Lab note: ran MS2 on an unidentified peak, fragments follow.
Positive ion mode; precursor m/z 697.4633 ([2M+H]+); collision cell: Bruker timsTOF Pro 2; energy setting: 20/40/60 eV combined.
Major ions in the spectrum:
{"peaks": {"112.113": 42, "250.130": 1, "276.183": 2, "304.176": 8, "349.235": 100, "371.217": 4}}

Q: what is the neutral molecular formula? C17H28N6O2
Annotation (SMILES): Cc1nnc2n1CC(C(=O)N(C)C)N(C(=O)CN1CCC(C)CC1)C2
